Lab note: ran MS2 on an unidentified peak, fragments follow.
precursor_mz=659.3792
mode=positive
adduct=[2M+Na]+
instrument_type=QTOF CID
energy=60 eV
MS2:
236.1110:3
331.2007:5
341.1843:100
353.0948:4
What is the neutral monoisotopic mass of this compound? 318.1943. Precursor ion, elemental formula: C36H52N4NaO6+. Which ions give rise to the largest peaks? 341.1843 C18H26N2NaO3+. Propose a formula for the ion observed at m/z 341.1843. C18H26N2NaO3+. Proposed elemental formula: C18H26N2O3. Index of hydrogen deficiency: 7. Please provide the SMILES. COc1ccc2c(c1)CCCC2CNC(=O)N(C)C1CCOC1.
